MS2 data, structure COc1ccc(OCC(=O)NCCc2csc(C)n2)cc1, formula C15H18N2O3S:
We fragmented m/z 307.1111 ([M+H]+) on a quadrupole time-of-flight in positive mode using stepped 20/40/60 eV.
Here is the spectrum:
- 77.039 134 C6H5+
- 84.003 220
- 85.011 305
- 113.030 82 C5H7NS+
- 114.038 158 C5H8NS+
- 125.030 489 C6H7NS+
- 126.038 770 C6H8NS+
- 137.060 103 C8H9O2+
- 143.064 140 C6H11N2S+
- 184.067 171 C8H12N2OS+
- 289.101 110 C15H17N2O2S+
- 307.112 999 C15H19N2O3S+
